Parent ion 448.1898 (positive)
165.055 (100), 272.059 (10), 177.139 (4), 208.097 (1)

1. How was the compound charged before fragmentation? [M+H]+
2. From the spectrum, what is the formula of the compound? C22H29N3O5S
3. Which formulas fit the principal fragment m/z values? 272.059 C11H14NO5S+; 177.139 C11H17N2+; 165.055 C9H9O3+
4. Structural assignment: COc1cccc(OC)c1C(=O)NCCS(=O)(=O)N1CCN(Cc2ccccc2)CC1
5. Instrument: Orbitrap ID-X
6. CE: NCE 30
